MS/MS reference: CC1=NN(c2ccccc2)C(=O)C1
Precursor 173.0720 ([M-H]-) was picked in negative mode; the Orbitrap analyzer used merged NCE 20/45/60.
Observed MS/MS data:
- major: 173.0719 [C10H9N2O-]
- moderate: 65.9981 [C3NO-]	92.0501 [C6H6N-]
- minor: 41.0029 [C2HO-]
